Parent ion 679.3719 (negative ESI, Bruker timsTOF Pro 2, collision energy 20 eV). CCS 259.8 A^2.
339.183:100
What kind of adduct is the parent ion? [2M-H]-. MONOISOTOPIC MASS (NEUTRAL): 340.1899. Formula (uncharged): C19H24N4O2. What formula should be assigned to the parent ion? C38H47N8O4-.
